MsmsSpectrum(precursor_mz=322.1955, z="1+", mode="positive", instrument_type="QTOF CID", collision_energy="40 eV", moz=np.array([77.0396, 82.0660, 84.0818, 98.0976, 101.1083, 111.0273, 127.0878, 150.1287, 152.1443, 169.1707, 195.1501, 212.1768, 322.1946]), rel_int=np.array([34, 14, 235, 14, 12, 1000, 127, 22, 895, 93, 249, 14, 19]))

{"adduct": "[M+H]+", "neutral_mass": "321.1875", "precursor_ion": "C17H28N3OS+", "fragments": "195.1501 C11H19N2O+, 152.1443 C10H18N+, 111.0273 C6H7S+", "diagnostic_ions": "84.0818 = tetrahydropyridinium (piperidine type)", "formula": "C17H27N3OS", "rdbe": "6", "smiles": "CC(NC(=O)NC1CCN(C2CCCC2)CC1)c1cccs1"}
